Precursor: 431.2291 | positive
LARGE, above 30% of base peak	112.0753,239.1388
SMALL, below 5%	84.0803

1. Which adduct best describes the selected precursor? [M+H]+
2. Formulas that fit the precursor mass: C22H30N4O5 (+0.5 ppm), C19H34ClF3N2O3 (+1.9 ppm), C23H37ClFO2P (+3.4 ppm); 58 CHNOPSFCl formulas within 5 ppm
3. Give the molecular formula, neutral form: C22H30N4O5
4. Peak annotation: 112.0753 C6H10NO+
5. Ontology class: Azoles / Oxadiazoles
6. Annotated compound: 1-[3-(4-ETHOXY-3-METHOXYPHENYL)-1,2,4-OXADIAZOL-5-YL]-N-[(OXOLAN-2-YL)METHYL]PIPERIDINE-4-CARBOXAMIDE
7. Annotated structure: CCOc1ccc(-c2noc(N3CCC(C(=O)NCC4CCCO4)CC3)n2)cc1OC
8. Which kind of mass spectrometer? Orbitrap ID-X
9. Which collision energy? NCE 20
